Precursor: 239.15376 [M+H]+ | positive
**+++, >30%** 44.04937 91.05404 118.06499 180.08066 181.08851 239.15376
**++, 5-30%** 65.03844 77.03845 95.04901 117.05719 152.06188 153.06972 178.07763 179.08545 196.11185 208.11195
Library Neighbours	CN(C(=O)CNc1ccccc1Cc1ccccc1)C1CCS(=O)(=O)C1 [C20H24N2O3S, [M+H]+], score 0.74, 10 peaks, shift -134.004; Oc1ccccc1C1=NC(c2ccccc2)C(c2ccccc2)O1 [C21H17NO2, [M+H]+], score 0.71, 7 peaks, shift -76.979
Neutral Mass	238.1470
Formula	C16H18N2
Class	4-phenyltetrahydroisoquinolines
Name	Nomifensine
Smiles	CN1Cc2c(N)cccc2C(c2ccccc2)C1
Instrument	Orbitrap ID-X, MSn scans merged into one pseudo-MS2
Collision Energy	NCE 20/40/45/60 merged
